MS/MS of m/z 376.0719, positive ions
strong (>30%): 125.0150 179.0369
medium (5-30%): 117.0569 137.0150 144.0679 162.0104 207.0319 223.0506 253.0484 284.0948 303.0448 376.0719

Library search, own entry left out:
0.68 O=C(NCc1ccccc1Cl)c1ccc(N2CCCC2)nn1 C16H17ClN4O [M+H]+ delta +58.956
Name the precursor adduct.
[M+H]+
If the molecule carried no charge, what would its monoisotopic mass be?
375.0654
Formulas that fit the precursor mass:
C14H19FN3O2PS2 (+1.6 ppm), C17H15Cl2N5O (-2.0 ppm), C11H9F4N9S (+2.3 ppm), C12H12ClF2N7O3 (-3.2 ppm), C10H14ClN9O3S (+4.6 ppm); 73 CHNOPSFCl formulas within 5 ppm
MolecularFormula:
C17H15Cl2N5O
Elemental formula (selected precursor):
C17H16Cl2N5O+
SMILES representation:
Cc1ccc(NC(=O)c2nnn(Cc3ccccc3Cl)c2N)c(Cl)c1
Instrument:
Orbitrap ID-X
Energy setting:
merged NCE 15/20/60
